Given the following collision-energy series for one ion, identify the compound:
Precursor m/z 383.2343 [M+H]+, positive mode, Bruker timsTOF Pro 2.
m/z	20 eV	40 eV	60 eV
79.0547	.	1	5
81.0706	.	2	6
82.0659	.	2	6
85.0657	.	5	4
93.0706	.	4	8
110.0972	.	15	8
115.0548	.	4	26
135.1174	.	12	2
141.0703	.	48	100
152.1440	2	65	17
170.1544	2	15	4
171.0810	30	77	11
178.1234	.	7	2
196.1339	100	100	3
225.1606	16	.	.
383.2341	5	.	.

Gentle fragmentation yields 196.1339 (C11H18NO2+) as the main ion, while stronger fragmentation makes 141.0703 (C11H9+) the main ion.
{"formula": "C23H30N2O3", "name": "N-[(2-methoxynaphthalen-1-yl)methyl]-4-(oxan-2-yl)piperidine-1-carboxamide", "smiles": "COc1ccc2ccccc2c1CNC(=O)N1CCC(C2CCCCO2)CC1"}
